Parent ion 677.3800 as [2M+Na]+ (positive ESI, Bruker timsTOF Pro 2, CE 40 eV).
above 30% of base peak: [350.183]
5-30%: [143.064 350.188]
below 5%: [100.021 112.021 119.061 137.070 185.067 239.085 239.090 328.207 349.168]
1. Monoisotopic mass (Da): 327.1947
2. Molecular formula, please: C19H25N3O2
3. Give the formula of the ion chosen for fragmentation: C38H50N6NaO4+
4. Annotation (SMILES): Cn1cc(C(=O)N2CCC(O)CC(C)(C)C2)c(-c2ccccc2)n1
